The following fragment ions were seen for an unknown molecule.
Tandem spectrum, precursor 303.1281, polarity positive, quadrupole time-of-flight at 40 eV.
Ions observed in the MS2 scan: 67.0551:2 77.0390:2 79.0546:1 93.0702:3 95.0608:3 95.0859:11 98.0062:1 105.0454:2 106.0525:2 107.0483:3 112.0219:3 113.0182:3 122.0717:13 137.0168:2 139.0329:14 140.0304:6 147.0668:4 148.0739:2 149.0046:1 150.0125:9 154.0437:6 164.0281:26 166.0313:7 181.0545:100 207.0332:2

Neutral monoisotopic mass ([M+H]+): 303.1281 - 1.0073 = 302.1208 Da
Mass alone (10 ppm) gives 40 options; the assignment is C15H18N4OS, error +2.3 ppm, RDBE 9.
Annotated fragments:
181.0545 C7H9N4S+, loss of C8H10O
166.0313 C8H8NOS+, loss of C7H11N3
164.0281 C7H6N3S+, loss of C8H13NO
150.0125 C6H4N3S+, loss of C9H15NO
95.0859 C7H11+, loss of C8H8N4OS
93.0702 C7H9+, loss of C8H10N4OS
Spectrum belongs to N-[4-(1-methyl-1H-pyrazol-4-yl)-1,3-thiazol-2-yl]-2-(prop-2-en-1-yl)pent-4-enamide (C15H18N4OS); structure given as C=CCC(CC=C)C(=O)Nc1nc(-c2cnn(C)c2)cs1.
